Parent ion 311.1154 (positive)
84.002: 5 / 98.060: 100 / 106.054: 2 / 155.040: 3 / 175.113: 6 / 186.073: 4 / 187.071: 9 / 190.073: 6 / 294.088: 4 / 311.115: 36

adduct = [M+H]+
formula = C15H19ClN2O3
smiles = CC(C)Oc1ccc(NC(=O)C2CCCC(=O)N2)c(Cl)c1
instrument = Bruker timsTOF Pro 2
collision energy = 20 eV
ccs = 182.9
